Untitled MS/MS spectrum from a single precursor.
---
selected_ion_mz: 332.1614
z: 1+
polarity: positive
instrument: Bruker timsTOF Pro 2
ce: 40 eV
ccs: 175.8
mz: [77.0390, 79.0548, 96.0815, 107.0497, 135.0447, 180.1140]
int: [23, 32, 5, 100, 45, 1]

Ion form [M+H]+; neutral M computed as 332.1614 - 1.0073 = 331.1541.
Searched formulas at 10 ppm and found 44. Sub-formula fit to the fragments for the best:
C14H22FN3O5 -0.7 ppm, 100%
C10H21N9O2S +0.7 ppm, 100%
C15H26NO5P -2.2 ppm, 100%
C17H21N3O4 +2.8 ppm, 100%
C17H22ClN5 -6.8 ppm, 100%
Fragments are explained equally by C17H21N3O4 and C17H22ClN5; identified formula C17H21N3O4 (+2.8 ppm, RDBE 9).
My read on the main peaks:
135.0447 C8H7O2+, loss of C9H15N3O2
107.0497 C7H7O+, loss of C10H15N3O3
96.0815 C6H10N+, loss of C11H12N2O4
79.0548 C6H7+, loss of C11H15N3O4
77.0390 C6H5+, loss of C11H17N3O4
Product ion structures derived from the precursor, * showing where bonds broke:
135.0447 *C(=O)c1ccoc1C1CC1
107.0497 *c1ccoc1C1CC1
With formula C17H21N3O4, the structure that explains the spectrum is Cc1noc(CC2(O)CCCN(C(=O)c3ccoc3C3CC3)C2)n1.
